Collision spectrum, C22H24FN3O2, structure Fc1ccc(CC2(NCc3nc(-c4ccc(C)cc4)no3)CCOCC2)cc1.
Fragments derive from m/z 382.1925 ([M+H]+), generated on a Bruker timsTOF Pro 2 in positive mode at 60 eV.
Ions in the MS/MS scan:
91.0547 (16, C7H7+), 109.0453 (100, C7H6F+), 127.0547 (9, C10H7+), 133.0764 (25, C8H9N2+), 146.0531 (10, C10H7F+), 147.0608 (19, C10H8F+), 160.0685 (5, C11H9F+)
Collision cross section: 194.1
